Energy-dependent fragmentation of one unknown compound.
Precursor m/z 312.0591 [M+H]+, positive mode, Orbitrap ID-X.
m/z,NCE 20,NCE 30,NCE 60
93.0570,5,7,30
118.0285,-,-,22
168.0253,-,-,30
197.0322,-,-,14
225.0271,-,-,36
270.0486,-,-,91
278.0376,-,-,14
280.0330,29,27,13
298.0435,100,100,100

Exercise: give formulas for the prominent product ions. 298.0435 C12H7F3N3O3+, 280.0330 C12H5F3N3O2+, 278.0376 C12H6F2N3O3+, 270.0486 C11H7F3N3O2+
Determine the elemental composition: C13H8F3N3O3
What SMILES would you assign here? c1(C(=O)OC)cnn2c(C(F)(F)F)cc(-c3ccco3)nc12
